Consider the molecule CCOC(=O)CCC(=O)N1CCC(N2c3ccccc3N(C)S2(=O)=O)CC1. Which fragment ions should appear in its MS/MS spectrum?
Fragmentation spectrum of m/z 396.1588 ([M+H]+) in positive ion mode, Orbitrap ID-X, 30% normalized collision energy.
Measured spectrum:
MID, 5–30 %:
101.0231 119.0602 129.0544 269.1283
HIGH, > 30 %:
159.0914 187.1228 286.1549 350.1160
